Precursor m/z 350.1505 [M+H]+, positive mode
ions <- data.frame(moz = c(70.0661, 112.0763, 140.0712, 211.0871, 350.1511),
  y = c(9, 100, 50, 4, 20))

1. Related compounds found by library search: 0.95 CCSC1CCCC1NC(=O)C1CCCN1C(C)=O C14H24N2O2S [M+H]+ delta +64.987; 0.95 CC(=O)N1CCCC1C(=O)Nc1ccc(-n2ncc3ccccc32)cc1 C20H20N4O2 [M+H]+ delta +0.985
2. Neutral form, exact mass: 349.1426
3. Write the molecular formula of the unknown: C20H19N3O3
4. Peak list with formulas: 140.0712 C7H10NO2+; 112.0763 C6H10NO+; 70.0661 C4H8N+
5. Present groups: amide; benzene ring; pyrrolidine
6. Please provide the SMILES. CC(=O)N1CCCC1C(=O)Nc1ccc(-c2nc3ccccc3o2)cc1
7. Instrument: Bruker timsTOF Pro 2
8. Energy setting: 20 eV
9. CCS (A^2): 189.7
